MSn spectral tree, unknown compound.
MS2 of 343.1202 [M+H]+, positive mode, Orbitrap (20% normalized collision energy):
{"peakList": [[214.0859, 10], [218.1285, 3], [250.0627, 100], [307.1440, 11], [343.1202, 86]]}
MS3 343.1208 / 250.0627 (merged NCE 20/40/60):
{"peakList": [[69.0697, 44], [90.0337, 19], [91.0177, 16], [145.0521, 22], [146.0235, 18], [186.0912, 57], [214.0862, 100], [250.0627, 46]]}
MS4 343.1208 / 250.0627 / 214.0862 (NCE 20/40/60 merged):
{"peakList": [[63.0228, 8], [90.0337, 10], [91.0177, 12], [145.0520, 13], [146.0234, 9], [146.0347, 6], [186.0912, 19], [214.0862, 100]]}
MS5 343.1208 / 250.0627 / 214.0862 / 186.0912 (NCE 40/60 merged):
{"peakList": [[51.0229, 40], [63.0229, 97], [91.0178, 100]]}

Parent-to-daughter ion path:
C19H20ClN2O2+, minus C6H7N gives C13H13ClNO2+, minus ClH gives C13H12NO2+, minus CO gives C12H12NO+
Formula: C19H19ClN2O2
Smiles: C(=O)(Nc1cc(C(=O)Nc2ccccc2)ccc1Cl)C1CCCC1
Name: 4-chloro-3-[(cyclopentylcarbonyl)amino]-N-phenylbenzamide
